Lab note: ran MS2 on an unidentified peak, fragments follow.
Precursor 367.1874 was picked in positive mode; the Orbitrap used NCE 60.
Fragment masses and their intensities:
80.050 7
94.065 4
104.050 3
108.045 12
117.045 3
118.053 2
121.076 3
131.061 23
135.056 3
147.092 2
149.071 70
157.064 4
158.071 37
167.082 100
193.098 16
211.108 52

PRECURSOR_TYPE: [M+H]+. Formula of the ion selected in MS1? C19H23N6O2+. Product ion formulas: 193.098 C10H13N2O2+, 167.082 C8H11N2O2+, 158.071 C9H8N3+, 149.071 C8H9N2O+, 131.061 C8H7N2+. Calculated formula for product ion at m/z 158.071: C9H8N3+. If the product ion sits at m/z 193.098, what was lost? C9H10N4. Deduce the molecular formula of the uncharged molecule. C19H22N6O2. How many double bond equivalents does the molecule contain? 12. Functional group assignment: amide; pyridine; imidazole; pyrazole. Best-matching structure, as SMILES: CC1Cc2c(C(=O)NCc3cccnc3-n3ccnc3)nn(C)c2C(C)O1.
